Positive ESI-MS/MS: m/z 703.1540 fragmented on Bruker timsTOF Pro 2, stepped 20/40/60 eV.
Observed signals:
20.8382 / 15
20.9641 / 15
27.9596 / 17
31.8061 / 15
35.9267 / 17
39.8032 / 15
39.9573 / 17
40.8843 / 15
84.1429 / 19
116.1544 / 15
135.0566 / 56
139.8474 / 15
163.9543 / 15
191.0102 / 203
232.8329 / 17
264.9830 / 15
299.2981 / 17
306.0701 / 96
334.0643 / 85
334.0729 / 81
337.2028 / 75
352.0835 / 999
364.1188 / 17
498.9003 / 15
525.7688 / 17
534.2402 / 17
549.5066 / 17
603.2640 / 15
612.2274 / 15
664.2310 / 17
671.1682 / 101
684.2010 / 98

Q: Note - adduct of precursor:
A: [2M+H]+
Q: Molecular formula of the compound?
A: C15H9F4N5O
Q: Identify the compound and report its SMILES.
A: c1ccc(C(=O)Nc2ccccc2-c2nn[nH]n2)c(F)c1C(F)(F)F
